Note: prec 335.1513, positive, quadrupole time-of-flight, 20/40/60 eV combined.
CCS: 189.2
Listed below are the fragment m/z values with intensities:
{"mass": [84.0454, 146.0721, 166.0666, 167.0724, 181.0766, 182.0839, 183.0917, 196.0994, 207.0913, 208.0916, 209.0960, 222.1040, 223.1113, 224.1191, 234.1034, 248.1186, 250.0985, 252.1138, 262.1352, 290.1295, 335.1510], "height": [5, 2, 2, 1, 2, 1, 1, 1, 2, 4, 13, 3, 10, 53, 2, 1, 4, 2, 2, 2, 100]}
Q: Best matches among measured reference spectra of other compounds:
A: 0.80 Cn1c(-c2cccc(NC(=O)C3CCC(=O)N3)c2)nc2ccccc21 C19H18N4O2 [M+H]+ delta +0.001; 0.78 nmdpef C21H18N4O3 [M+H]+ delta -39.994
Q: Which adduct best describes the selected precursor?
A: [M+H]+
Q: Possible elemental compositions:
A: C15H27Cl2F3 (-0.5 ppm), C19H18N4O2 (+3.1 ppm), C14H26F4S2 (+8.4 ppm); 55 CHNOPSFCl formulas within 10 ppm
Q: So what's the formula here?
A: C19H18N4O2
Q: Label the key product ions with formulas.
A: 250.0985 C15H12N3O+; 224.1191 C14H14N3+; 84.0454 C4H6NO+
Q: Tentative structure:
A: Cc1nc2cc(NC(=O)C3CCC(=O)N3)ccc2n1-c1ccccc1
Q: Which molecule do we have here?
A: (2R)-N-(2-methyl-1-phenyl-1H-1,3-benzodiazol-5-yl)-5-oxopyrrolidine-2-carboxamide
